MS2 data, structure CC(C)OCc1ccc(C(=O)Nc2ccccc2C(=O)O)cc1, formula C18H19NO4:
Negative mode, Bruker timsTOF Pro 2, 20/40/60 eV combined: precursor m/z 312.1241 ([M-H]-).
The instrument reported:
tall [over 30%]: 268.1343 [C17H18NO2-], 312.1244 [C18H18NO4-]
medium [5 to 30%]: 149.0976 [C10H13O-], 208.0768 [C14H10NO-], 209.0847 [C14H11NO-], 266.1196 [C17H16NO2-]
short [up to 5%]: 90.0475 [C7H6-], 118.0301 [C7H4NO-], 193.0859, 207.0693 [C14H9NO-]
CCS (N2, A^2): 183.2
